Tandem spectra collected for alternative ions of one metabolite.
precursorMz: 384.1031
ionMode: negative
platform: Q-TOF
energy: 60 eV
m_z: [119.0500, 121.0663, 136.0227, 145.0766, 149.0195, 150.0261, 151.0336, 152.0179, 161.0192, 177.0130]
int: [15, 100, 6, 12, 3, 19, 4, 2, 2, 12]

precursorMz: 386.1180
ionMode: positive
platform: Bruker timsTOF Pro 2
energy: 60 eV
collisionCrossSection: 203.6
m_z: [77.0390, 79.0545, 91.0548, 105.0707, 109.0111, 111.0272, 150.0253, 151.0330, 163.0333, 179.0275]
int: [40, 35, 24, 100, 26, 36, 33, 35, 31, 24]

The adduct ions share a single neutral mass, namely 385.1104 from 384.1031 as [M-H]-; 385.1107 from 386.1180 as [M+H]+.
Best-fit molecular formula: C19H19N3O4S. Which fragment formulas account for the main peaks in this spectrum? from the [M-H]- precursor, 177.0130 C8H5N2OS-; 150.0261 C7H6N2S-; 136.0227 C7H6NS-; 121.0663 C8H9O-; 119.0500 C8H7O-. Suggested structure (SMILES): Cc1ccc(OCC(=O)Nc2nc(-c3cc(C(N)=O)oc3C)cs2)cc1C.
